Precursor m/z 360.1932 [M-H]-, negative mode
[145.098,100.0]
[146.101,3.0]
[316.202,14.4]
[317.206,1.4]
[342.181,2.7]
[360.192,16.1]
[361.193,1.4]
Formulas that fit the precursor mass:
C19H27N3O4 (+0.9 ppm), C17H29F2N3OS (+1.5 ppm), C15H31F3NO3P (+3.1 ppm), C18H30F2NO2P (+6.2 ppm), C15H31N5OS2 (+9.6 ppm); 36 CHNOPSFCl formulas within 10 ppm
Deduce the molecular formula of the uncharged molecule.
C19H27N3O4
Assign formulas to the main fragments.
316.202 C18H26N3O2-, 145.098 C6H13N2O2-
Output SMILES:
Cc1ccc(N2CCC(C(=O)N(CCN(C)C)CC(=O)O)C2=O)cc1C
Instrument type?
Bruker timsTOF Pro 2
Which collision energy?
20 eV
Collision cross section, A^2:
213.7
